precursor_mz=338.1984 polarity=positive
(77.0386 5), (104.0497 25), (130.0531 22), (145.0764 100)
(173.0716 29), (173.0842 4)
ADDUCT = [M+H]+
NEUTRAL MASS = 337.1903
CANDIDATE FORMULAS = C17H28N3O2P (-2.3 ppm), C19H23N5O (+2.6 ppm), C14H29FN3O3P (-5.7 ppm), C15H29ClFN3O2 (-6.3 ppm); 22 CHNOPSFCl formulas within 10 ppm
FORMULA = C19H23N5O
FRAGMENTS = 173.0716 C10H9N2O+; 145.0764 C9H9N2+; 130.0531 C8H6N2+; 104.0497 C7H6N+; 77.0386 C6H5+
RDBE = 11
SMILES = c1c(C(=O)N2CCCC(c3cc(C)[nH]n3)C2)ccc2c1nc(C)n2C
INSTRUMENT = Bruker timsTOF Pro 2
COLLISION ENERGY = 60 eV
CCS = 185.8
